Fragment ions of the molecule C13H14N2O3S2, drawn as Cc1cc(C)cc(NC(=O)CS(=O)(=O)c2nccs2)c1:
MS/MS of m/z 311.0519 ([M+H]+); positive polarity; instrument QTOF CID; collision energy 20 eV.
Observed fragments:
minor (up to 5%): 147.9527 [C3H2NO2S2+] | intermediate (5 to 30%): 122.0970 [C8H12N+], 293.0421 [C13H13N2O2S2+], 311.0527 [C13H15N2O3S2+] | dominant (over 30%): 189.9636 [C5H4NO3S2+]
